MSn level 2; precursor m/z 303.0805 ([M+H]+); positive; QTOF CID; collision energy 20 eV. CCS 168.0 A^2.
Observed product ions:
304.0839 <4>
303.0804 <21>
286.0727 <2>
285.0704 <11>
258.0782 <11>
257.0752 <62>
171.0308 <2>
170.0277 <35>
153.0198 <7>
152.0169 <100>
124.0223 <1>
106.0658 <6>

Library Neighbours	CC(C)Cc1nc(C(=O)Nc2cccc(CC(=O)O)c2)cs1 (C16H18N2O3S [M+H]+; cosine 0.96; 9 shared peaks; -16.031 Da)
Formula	C15H14N2O3S
Fragments	285.0704 C15H13N2O2S+; 257.0752 C14H13N2OS+; 152.0169 C7H6NOS+
Smiles	O=C(O)Cc1cccc(NC(=O)c2csc(C3CC3)n2)c1
Name	2-[3-(2-cyclopropyl-1,3-thiazole-4-amido)phenyl]acetic acid
